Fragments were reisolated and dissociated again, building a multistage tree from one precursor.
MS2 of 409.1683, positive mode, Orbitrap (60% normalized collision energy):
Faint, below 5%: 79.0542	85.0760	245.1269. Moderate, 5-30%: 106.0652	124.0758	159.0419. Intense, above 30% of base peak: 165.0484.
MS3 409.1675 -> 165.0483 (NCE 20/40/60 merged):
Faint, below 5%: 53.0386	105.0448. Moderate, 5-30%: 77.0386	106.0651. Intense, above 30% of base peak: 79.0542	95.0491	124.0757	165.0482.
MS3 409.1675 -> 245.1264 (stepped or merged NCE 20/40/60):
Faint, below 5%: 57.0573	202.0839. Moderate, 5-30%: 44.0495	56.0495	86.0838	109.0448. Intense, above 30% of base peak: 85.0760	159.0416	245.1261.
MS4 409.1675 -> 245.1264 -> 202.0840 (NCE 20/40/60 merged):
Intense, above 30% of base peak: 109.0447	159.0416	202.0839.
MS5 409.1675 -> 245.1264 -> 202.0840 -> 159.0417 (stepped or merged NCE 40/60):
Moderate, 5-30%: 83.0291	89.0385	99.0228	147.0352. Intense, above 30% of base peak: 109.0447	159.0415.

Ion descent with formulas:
C20H24F3N4S+ -(C12H15F3N2)-> C8H9N2S+
C20H24F3N4S+ -(C8H8N2S)-> C12H16F3N2+ -(C2H5N)-> C10H11F3N+ -(C2H5N)-> C8H6F3+
{"adduct": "[M+H]+", "formula": "C20H23F3N4S", "smiles": "Cc1cc(C)nc(NC(=S)N2CCN(Cc3ccc(C(F)(F)F)cc3)CC2)c1"}
